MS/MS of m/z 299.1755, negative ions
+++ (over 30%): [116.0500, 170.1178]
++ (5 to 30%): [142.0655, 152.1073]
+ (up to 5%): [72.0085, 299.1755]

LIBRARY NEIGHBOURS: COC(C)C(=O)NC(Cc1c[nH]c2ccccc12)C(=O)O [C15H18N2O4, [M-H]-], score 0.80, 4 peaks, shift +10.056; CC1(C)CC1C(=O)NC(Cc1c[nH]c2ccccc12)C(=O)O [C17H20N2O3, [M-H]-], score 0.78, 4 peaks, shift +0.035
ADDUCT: [M-H]-
CANDIDATE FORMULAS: C13H24F4N2O (+1.0 ppm), C8H22F2N8O2 (-2.0 ppm), C18H24N2O2 (-3.3 ppm), C10H26ClFN6O (-4.3 ppm), C16H23F3N2 (+4.8 ppm); 9 CHNOPSFCl formulas within 5 ppm
FORMULA: C18H24N2O2
SMILES: [nH]1cc(CC(NCC2CCCCC2)C(=O)O)c2ccccc12
NAME: N-(cyclohexylmethyl)tryptophan
INSTRUMENT: Orbitrap ID-X
COLLISION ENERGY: 45% (normalized)
